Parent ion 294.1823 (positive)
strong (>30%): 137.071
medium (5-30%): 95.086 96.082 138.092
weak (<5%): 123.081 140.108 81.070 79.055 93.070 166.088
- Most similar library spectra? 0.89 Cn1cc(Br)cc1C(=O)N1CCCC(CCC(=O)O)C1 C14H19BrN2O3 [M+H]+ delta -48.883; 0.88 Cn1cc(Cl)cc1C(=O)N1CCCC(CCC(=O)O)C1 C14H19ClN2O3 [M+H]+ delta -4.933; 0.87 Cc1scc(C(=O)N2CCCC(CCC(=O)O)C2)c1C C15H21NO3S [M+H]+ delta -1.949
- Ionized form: [M+H]+
- Possible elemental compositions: C14H28ClNO3 (-2.6 ppm), C15H23N3O3 (+3.7 ppm), C15H26ClF2N (+9.7 ppm); 14 CHNOPSFCl formulas within 10 ppm
- Write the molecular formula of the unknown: C15H23N3O3
- Functional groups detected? carboxylic acid, amide, piperidine, pyrazole
- Annotated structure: Cn1nc(C)c(C(=O)N2CCCC(CCC(=O)O)C2)c1C
- What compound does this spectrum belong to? 3-[1-(1,3,5-trimethyl-1H-pyrazole-4-carbonyl)piperidin-3-yl]propanoic acid
- Instrument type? Bruker timsTOF Pro 2
- CE: 40 eV
- Collision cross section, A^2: 166.9
